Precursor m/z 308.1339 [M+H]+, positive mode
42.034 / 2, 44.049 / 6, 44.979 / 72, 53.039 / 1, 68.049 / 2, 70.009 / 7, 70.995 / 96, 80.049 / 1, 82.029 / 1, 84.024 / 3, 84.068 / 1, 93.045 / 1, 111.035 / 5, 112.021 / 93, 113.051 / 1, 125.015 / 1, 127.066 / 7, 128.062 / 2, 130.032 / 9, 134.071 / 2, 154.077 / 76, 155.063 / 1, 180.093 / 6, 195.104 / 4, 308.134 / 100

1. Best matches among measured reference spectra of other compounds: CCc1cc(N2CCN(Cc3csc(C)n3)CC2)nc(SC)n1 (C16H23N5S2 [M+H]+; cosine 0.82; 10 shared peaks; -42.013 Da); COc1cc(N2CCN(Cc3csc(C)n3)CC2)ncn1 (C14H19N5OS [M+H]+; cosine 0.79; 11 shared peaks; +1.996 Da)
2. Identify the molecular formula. C14H18FN5S
3. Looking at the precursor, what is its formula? C14H19FN5S+
4. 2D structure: Cc1nc(CN2CCN(c3ncnc(C)c3F)CC2)cs1
5. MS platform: Orbitrap ID-X, MSn scans merged into one pseudo-MS2
6. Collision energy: NCE 20/30/40/45/60 merged
